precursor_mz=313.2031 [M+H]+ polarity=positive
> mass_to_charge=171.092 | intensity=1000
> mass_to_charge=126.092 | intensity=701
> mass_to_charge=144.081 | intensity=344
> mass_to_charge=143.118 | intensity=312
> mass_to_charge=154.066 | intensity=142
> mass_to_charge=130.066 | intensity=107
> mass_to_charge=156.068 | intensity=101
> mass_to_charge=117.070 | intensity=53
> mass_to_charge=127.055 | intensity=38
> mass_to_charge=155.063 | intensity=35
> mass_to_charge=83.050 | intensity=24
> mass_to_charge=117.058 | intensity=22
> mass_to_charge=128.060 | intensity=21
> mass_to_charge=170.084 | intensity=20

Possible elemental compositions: C18H24N4O (+2.6 ppm), C17H29ClN2O (-3.3 ppm), C13H24F4N4 (+6.8 ppm); 19 CHNOPSFCl formulas within 10 ppm. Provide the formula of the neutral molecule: C18H24N4O. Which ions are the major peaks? 171.092 C11H11N2+; 156.068 C10H8N2+; 154.066 C11H8N+; 143.118 C7H15N2O+; 126.092 C7H12NO+. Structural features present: amide, tertiary amine, benzene ring, piperidine, pyrazole. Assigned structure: Cc1cccc(-c2[nH]ncc2CN2CCCC(CC(N)=O)C2)c1. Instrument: Bruker timsTOF Pro 2. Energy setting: 40 eV. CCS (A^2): 173.7.
